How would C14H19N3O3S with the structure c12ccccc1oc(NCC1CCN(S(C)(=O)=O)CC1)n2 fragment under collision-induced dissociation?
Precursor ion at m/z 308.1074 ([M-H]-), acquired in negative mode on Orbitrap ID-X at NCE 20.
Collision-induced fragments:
mass_to_charge=78.9851; intensity=2 / mass_to_charge=93.9960; intensity=3 / mass_to_charge=133.0396; intensity=35 / mass_to_charge=174.0580; intensity=8 / mass_to_charge=230.1280; intensity=67 / mass_to_charge=308.1053; intensity=100
